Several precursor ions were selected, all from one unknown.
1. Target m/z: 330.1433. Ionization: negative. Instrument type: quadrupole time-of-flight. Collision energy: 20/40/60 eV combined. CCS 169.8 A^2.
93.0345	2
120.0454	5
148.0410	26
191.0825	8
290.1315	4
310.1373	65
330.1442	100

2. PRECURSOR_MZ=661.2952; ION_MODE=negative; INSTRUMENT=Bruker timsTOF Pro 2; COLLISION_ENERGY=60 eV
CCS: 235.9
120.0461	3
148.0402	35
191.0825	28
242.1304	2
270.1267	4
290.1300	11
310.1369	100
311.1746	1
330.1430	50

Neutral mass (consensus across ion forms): 331.1506 from 330.1433 as [M-H]-; 331.1512 from 661.2952 as [2M-H]-
FORMULA: C15H20F3N3O2
FRAGMENTS: from the [M-H]- precursor, 310.1373 C15H18F2N3O2-; 290.1315 C15H17FN3O2-; 191.0825 C10H11N2O2-; 148.0410 C8H6NO2-; 120.0454 C7H6NO-
SMILES: O=C(NCc1cccc(O)c1)N1CCCN(CC(F)(F)F)CC1
NAME: N-[(3-hydroxyphenyl)methyl]-4-(2,2,2-trifluoroethyl)-1,4-diazepane-1-carboxamide
